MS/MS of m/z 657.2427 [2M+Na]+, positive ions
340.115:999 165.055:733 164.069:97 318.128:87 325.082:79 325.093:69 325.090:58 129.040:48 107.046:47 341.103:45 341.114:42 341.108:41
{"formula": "C17H19NO5", "fragments": "340.115 C17H19NNaO5+, 165.055 C9H9O3+", "groups": "amide, methoxy, benzene ring", "smiles": "COc1cc(NC(=O)c2cc(OC)ccc2OC)cc(OC)c1", "instrument": "Bruker timsTOF Pro 2", "collision_energy": "60 eV", "ccs": "253.7"}
